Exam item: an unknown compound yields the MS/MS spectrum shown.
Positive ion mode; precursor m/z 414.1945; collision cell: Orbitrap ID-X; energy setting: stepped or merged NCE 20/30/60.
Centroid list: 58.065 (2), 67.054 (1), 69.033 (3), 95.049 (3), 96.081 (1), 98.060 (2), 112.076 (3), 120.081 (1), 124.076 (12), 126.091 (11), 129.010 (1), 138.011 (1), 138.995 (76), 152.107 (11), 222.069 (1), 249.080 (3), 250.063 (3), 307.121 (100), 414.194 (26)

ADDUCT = [M+H]+
NEUTRAL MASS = 413.1870
PRECURSOR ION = C23H29ClN3O2+
FRAGMENTS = 307.121 C16H20ClN2O2+; 138.995 C7H4ClO+; 124.076 C7H10NO+
FORMULA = C23H28ClN3O2
RDBE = 11
CLASS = Benzoyl derivatives
GROUPS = amide, aniline nitrogen, benzene ring, piperidine, aryl chloride
SMILES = CN(CCCNC(=O)C1CCCN(C(=O)c2cccc(Cl)c2)C1)c1ccccc1
NAME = 1-(3-chlorobenzoyl)-N-{3-[methyl(phenyl)amino]propyl}piperidine-3-carboxamide
